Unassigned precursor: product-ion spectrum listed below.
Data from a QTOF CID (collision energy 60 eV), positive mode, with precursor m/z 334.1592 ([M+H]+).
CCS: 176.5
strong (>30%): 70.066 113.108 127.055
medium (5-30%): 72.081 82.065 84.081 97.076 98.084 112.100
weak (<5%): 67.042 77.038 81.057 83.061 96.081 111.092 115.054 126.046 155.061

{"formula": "C17H23N3O2S", "groups": "tertiary amine, sulfonamide, benzene ring, piperazine", "smiles": "CN1CCN(C)C(CNS(=O)(=O)c2cccc3ccccc23)C1"}
